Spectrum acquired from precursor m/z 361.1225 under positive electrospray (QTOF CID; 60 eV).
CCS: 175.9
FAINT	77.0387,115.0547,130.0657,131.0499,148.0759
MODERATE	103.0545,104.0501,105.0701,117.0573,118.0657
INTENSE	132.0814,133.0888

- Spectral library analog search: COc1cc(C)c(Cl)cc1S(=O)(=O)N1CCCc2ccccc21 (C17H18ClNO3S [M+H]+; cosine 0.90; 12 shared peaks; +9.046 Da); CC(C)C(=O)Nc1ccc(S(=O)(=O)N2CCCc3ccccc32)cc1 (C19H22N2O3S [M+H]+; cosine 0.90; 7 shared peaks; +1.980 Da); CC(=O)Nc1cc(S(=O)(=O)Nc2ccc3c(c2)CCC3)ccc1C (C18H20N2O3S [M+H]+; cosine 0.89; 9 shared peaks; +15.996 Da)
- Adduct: [M+H]+
- Which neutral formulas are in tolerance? C11H20N8O2S2 (+0.4 ppm), C18H20N2O4S (+2.3 ppm), C21H17ClN4 (+2.9 ppm), C10H19ClF2N6O4 (+7.7 ppm); 107 CHNOPSFCl formulas within 10 ppm
- What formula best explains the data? C18H20N2O4S
- Molecular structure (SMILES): COc1ccc(NC(C)=O)cc1S(=O)(=O)N1CCCc2ccccc21
- Any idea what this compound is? N-[4-methoxy-3-(1,2,3,4-tetrahydroquinoline-1-sulfonyl)phenyl]acetamide
